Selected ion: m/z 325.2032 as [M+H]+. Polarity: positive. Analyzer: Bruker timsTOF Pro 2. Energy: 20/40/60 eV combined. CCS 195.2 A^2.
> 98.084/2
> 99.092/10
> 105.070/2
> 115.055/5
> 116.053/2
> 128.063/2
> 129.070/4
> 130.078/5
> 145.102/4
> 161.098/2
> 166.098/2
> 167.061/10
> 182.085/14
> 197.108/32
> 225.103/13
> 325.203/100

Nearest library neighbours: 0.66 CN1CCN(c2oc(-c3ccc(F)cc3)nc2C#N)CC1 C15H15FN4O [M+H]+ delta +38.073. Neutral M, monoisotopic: 324.1950. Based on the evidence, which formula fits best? C19H24N4O. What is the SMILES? CN1CCN(c2oc(-c3ccc(C(C)(C)C)cc3)nc2C#N)CC1.
